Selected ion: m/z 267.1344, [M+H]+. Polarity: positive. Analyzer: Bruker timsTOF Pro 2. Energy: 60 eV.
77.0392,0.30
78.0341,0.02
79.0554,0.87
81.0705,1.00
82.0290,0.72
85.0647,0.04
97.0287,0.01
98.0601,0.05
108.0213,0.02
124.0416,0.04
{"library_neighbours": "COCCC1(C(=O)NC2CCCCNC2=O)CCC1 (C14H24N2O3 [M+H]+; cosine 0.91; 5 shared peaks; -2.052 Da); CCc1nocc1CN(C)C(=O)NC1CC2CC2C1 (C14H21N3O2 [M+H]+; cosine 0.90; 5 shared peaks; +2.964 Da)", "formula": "C13H18N2O4", "smiles": "Cc1noc(C)c1C(=O)NC1CCC(C(=O)O)CC1"}
